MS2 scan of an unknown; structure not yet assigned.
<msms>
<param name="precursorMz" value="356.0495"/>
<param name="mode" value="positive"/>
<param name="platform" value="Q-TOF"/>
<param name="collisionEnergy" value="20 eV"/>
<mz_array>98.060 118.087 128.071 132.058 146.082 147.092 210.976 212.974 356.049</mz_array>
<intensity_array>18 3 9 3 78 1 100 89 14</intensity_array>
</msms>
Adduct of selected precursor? [M+H]+. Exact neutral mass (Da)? 355.0419. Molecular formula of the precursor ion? C15H19BrNO4+. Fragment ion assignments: 210.976 C9H8BrO+; 146.082 C6H12NO3+; 98.060 C5H8NO+. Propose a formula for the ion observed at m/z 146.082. C6H12NO3+. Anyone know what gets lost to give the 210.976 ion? C6H11NO3. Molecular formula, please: C15H18BrNO4. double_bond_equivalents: 7. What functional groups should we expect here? amide; alcohol; benzene ring; aryl bromide. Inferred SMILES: O=C(NC1CCOc2c(Br)cccc21)C1(O)CCOCC1.
